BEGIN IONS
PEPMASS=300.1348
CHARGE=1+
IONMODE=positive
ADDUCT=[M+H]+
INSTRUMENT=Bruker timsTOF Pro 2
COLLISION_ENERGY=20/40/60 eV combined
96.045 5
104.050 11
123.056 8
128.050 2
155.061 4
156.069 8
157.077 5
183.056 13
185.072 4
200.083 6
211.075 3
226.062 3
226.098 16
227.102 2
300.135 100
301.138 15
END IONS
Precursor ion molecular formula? C16H18N3O3+
Which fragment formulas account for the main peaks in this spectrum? 226.098 C13H12N3O+, 183.056 C11H7N2O+, 156.069 C10H8N2+
Determine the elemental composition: C16H17N3O3
Unsaturation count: 10
Moieties: carboxylic acid, amide, benzene ring, pyrimidine
Any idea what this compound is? 2-methyl-3-[(2-phenylpyrimidin-5-yl)formamido]butanoic acid
SMILES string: CC(NC(=O)c1cnc(-c2ccccc2)nc1)C(C)C(=O)O
